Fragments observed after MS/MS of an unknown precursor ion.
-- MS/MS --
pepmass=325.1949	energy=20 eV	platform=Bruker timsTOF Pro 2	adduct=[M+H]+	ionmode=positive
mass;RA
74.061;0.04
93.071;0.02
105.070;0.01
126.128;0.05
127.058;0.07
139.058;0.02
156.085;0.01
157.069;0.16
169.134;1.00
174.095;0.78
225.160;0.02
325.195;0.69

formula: C17H28N2O2S
groups: urea; thioether
smiles: O=C(NCC1CC2CCC1C2)NC1CCOC2(CCSC2)C1
name: 3-({bicyclo[2.2.1]heptan-2-yl}methyl)-1-{6-oxa-2-thiaspiro[4.5]decan-9-yl}urea
